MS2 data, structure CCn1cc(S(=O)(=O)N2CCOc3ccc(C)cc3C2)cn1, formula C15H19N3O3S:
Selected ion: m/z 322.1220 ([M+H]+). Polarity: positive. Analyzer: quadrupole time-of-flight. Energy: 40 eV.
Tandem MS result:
| m/z | rel. int. |
|---|---|
| 159.023 | 100 |
| 162.092 | 33 |
| 121.066 | 20 |
| 202.065 | 18 |
| 161.038 | 16 |
| 134.061 | 14 |
| 96.069 | 12 |
| 130.991 | 10 |
| 119.086 | 10 |
| 111.056 | 8 |
| 147.081 | 8 |
| 95.061 | 5 |
| 132.081 | 5 |
| 118.065 | 5 |
| 105.071 | 4 |
| 113.072 | 4 |
| 91.055 | 4 |
| 148.078 | 4 |
| 161.018 | 4 |
| 97.076 | 4 |
CCS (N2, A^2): 168.8
